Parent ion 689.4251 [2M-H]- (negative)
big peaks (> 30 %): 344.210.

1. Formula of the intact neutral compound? C18H27N5O2
2. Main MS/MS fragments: 344.210 C18H26N5O2-
3. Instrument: Bruker timsTOF Pro 2
4. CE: 20 eV
5. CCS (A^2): 265.0
